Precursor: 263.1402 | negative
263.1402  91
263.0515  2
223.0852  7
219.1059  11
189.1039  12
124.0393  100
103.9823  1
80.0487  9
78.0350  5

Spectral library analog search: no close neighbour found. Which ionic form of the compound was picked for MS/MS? [M-H]-. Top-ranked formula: C14H20N2O3. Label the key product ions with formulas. 189.1039 C11H13N2O-; 124.0393 C6H6NO2-; 80.0487 C5H6N-. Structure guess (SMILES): Cc1cc[nH]c1C(=O)N1CCOC2(CCCOC2)C1. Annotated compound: 4-(3-methyl-1H-pyrrole-2-carbonyl)-1,8-dioxa-4-azaspiro[5.5]undecane. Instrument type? Bruker timsTOF Pro 2. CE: stepped 20/40/60 eV. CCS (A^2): 162.4.
